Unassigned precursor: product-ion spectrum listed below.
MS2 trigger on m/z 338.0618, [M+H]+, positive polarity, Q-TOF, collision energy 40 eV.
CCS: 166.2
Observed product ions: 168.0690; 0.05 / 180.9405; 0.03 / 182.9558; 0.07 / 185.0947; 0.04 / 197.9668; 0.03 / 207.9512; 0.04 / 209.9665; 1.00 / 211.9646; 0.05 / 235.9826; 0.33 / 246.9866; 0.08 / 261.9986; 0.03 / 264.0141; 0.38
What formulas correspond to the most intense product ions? 264.0141 C11H11BrN3+, 261.9986 C11H9BrN3+, 246.9866 C11H8BrN2+, 235.9826 C9H7BrN3+, 209.9665 C7H5BrN3+, 207.9512 C7H3BrN3+, 182.9558 C6H4BrN2+, 168.0690 C11H8N2+. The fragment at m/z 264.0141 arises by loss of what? C2H6N2O. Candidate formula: C13H16BrN5O. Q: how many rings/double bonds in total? 8. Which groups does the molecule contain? aniline nitrogen; nitrile; urea; pyridine; piperidine; aryl bromide. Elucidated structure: C(=O)(NC)NC1CCN(c2ncc(Br)cc2C#N)CC1.
